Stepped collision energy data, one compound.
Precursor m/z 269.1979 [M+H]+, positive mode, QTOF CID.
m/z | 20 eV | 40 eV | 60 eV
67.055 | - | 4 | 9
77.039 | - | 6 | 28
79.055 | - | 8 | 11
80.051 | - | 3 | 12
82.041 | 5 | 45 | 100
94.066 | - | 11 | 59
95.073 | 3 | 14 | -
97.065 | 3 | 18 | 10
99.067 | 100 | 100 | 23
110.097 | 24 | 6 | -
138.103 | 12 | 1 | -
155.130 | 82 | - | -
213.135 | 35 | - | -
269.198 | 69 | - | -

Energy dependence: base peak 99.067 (C3H7N4+) at low CE -> 82.041 (C3H4N3+) at high CE.
Question: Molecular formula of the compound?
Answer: C13H24N4O2
Question: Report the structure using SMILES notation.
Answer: C1COCCC1(CO)NCc1cn(C(C)(C)C)nn1
